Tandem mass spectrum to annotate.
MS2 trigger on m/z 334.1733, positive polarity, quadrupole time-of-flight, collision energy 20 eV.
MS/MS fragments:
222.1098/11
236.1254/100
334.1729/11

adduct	[M+H]+
formula	C18H21F2N3O
smiles	CCc1nnc(C23CCC2CCN3Cc2c(F)ccc(C)c2F)o1
